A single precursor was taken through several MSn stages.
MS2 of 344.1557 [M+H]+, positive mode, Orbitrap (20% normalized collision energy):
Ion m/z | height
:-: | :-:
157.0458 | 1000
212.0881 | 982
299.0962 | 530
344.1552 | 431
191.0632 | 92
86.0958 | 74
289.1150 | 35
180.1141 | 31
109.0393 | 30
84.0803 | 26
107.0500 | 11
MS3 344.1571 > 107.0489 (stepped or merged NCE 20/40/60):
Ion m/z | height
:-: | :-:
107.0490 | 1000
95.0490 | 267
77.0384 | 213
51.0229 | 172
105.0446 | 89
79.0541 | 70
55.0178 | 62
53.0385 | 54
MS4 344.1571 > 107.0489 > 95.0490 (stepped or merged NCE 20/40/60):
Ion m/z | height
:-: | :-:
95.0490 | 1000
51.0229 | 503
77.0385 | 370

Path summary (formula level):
C19H20F2N3O+ -(C12H13F2N3)-> C7H7O+ -(C)-> C6H7O+
Question: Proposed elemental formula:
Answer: C19H19F2N3O
Question: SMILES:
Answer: c12ccccc1nc(C)n2C1CN(Cc2ccc(OC(F)F)cc2)C1
